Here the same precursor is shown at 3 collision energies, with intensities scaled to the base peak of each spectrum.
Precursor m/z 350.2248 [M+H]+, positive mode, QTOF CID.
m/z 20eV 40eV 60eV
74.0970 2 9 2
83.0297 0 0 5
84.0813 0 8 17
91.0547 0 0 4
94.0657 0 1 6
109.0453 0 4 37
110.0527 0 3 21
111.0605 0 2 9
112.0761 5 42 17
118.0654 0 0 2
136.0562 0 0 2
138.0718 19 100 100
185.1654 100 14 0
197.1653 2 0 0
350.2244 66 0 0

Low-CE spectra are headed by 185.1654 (C10H21N2O+); high-CE spectra are headed by 138.0718 (C8H9FN+).
Exercise: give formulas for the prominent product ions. 185.1654 C10H21N2O+, 138.0718 C8H9FN+, 112.0761 C6H10NO+, 110.0527 C7H7F+, 109.0453 C7H6F+, 84.0813 C5H10N+
What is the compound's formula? C19H28FN3O2
Common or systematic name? 1-{2-[(4-fluoro-3-methylphenyl)amino]acetyl}-N-methyl-N-(propan-2-yl)piperidine-4-carboxamide
Write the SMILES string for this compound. Cc1cc(NCC(=O)N2CCC(C(=O)N(C)C(C)C)CC2)ccc1F
